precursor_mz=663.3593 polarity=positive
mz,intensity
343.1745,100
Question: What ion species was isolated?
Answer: [2M+Na]+
Question: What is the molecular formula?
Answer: C16H24N4O3
Question: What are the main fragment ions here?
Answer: 343.1745 C16H24N4NaO3+
Question: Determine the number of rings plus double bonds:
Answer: 7
Question: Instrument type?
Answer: Bruker timsTOF Pro 2
Question: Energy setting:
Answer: 20/40/60 eV combined
Question: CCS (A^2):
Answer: 249.8
